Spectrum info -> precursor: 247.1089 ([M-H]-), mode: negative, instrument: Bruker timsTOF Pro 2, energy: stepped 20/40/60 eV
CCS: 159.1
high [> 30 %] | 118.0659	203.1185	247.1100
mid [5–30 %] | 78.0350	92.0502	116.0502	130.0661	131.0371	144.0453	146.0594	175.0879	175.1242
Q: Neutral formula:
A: C13H16N2O3
Q: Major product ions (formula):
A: 203.1185 C12H15N2O-, 175.1242 C11H15N2-, 144.0453 C9H6NO-, 118.0659 C8H8N-, 92.0502 C6H6N-
Q: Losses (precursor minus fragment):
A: CO2 (carbon dioxide) to 203.1185
Q: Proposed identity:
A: 2-{N-methyl-1-[2-(pyridin-3-yl)cyclopropyl]formamido}propanoic acid
Q: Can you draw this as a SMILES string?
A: CC(C(=O)O)N(C)C(=O)C1CC1c1cccnc1
